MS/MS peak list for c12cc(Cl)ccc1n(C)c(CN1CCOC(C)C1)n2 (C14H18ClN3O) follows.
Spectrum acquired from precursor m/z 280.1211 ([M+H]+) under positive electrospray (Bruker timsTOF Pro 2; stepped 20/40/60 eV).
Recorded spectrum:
m/z & norm. int. & ion \\
70.065 & 4 & C4H8N+ \\
84.081 & 8 & C5H10N+ \\
96.081 & 4 & C6H10N+ \\
99.068 & 3 & C5H9NO+ \\
114.092 & 100 & C6H12NO+ \\
137.003 & 2 &  \\
144.068 & 2 & C9H8N2+ \\
179.037 & 31 & C9H8ClN2+ \\
280.122 & 24 & C14H19ClN3O+ \\
